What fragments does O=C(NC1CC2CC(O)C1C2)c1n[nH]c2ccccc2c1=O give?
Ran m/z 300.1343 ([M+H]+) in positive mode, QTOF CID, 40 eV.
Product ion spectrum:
short, <5%	77.040 / 81.071 / 90.035 / 91.055 / 191.046
medium, 5-30%	93.071 / 110.097 / 117.045 / 172.051 / 190.061 / 264.113 / 282.124
tall, >30%	145.040 / 173.035
Ion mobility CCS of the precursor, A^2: 245.0
